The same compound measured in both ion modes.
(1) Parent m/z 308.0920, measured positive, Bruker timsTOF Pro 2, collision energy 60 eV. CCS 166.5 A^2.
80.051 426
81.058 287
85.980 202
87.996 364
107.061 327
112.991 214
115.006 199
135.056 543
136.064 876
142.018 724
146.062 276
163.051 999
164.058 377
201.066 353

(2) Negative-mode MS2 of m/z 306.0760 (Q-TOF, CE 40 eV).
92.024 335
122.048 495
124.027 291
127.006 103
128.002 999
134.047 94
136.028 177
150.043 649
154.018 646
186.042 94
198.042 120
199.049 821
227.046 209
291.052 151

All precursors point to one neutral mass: 307.0847 from 308.0920 as [M+H]+; 307.0833 from 306.0760 as [M-H]-.
Write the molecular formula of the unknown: C13H14ClN5O2. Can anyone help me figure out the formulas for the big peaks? from the [M+H]+ precursor, 142.018 C5H5ClN3+, 115.006 C4H4ClN2+, 112.991 C4H2ClN2+, 107.061 C6H7N2+. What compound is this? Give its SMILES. n1cnc(N2CCCC2c2ncc(OC)c(=O)[nH]2)c(Cl)c1. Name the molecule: 2-[1-(5-chloropyrimidin-4-yl)pyrrolidin-2-yl]-5-methoxy-3,4-dihydropyrimidin-4-one.
